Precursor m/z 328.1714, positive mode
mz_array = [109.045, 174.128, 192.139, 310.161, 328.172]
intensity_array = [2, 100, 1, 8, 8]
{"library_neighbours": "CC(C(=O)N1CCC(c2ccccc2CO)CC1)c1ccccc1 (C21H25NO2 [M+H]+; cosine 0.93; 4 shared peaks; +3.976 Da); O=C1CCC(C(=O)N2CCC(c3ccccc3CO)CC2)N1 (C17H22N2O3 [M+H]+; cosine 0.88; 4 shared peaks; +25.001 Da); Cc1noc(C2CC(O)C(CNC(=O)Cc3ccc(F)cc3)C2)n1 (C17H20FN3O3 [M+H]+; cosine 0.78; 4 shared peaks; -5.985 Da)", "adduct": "[M+H]+", "neutral_mass": "327.1635", "formula": "C20H22FNO2", "smiles": "O=C(Cc1ccccc1F)N1CCC(c2ccccc2CO)CC1", "instrument": "Bruker timsTOF Pro 2", "collision_energy": "20 eV", "ccs": "181.4"}
